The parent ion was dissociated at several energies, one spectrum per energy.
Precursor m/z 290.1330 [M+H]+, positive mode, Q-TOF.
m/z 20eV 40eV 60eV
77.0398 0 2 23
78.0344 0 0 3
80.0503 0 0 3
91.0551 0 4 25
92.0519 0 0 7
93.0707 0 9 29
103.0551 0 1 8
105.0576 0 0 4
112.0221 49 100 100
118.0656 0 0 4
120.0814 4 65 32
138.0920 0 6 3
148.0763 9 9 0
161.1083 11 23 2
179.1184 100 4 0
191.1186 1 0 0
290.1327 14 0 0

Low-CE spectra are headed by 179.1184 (C10H15N2O+); high-CE spectra are headed by 112.0221 (C5H6NS+).
1. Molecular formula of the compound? C15H19N3OS
2. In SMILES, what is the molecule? s1ccnc1CCN(C)C(=O)c1ccc(C(C)C)cn1
3. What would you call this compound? N-methyl-5-(propan-2-yl)-N-[2-(1,3-thiazol-2-yl)ethyl]pyridine-2-carboxamide
